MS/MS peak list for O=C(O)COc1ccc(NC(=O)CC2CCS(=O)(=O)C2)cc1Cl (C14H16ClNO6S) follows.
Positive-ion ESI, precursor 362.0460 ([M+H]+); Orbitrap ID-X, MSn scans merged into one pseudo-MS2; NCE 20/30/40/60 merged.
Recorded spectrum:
Product m/z;INTENSITY [%]
161.0266;100
133.0316;81
67.0541;39
179.0373;20
41.0386;19
69.0697;17
202.0265;13
156.0210;8
143.0131;6
65.0385;4
203.0642;4
144.0209;3
142.0053;3
